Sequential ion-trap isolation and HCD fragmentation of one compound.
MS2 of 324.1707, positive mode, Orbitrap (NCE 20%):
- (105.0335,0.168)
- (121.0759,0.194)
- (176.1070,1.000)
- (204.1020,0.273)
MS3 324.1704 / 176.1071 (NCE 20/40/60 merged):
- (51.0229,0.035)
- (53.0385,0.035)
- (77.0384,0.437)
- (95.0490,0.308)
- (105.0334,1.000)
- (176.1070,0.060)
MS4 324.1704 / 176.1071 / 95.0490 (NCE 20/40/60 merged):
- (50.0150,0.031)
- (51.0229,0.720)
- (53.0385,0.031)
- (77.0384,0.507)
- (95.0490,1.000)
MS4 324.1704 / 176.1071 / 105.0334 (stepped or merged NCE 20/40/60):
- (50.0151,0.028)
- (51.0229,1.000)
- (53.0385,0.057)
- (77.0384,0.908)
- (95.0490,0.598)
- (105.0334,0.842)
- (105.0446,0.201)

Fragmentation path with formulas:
C19H22N3O2+, minus C8H8N2O gives C11H14NO+, minus C4H9N gives C7H5O+
Which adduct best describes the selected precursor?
[M+H]+
Q: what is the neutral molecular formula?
C19H21N3O2
Structure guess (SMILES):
CC(C)C(NC(=O)c1ccccc1)C(=O)NN=Cc1ccccc1
